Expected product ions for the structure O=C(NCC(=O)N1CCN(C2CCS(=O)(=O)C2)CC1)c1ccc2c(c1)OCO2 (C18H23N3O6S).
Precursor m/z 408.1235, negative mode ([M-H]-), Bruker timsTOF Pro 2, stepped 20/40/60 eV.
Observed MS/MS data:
# dominant [> 30 %]
117.0021 / 290.1155 / 408.1244
# intermediate [5–30 %]
204.0296
# minor [≤ 5 %]
63.9628 / 69.0355 / 120.0240 / 121.0299
Ion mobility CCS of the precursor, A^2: 192.7
